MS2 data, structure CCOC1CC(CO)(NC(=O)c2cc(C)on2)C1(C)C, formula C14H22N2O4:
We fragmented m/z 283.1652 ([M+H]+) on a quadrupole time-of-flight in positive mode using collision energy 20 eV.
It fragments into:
[93.070,43],
[110.024,31],
[111.080,45],
[127.051,48],
[136.076,27],
[169.062,22],
[219.113,100],
[283.166,19]
Ion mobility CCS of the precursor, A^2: 163.8
